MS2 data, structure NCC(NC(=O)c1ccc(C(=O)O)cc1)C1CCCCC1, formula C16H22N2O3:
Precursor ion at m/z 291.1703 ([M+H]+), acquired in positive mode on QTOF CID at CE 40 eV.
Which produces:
x = [109.1018, 121.0290, 148.0397, 149.0244, 166.0506, 274.1451];
h = [6, 15, 2, 100, 7, 7];
ion = ["C8H13+", "C7H5O2+", "C8H6NO2+", "C8H5O3+", "C8H8NO3+", "C16H20NO3+"]
